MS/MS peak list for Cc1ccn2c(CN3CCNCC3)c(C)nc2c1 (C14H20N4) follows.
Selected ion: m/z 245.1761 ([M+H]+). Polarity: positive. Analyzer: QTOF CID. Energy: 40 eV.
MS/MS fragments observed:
>30%: [147.092 [C9H11N2+] 159.092 [C10H11N2+]]
5-30%: [99.092 [C5H11N2+]]
<5%: [92.050 132.069 [C8H8N2+] 146.084 [C9H10N2+]]
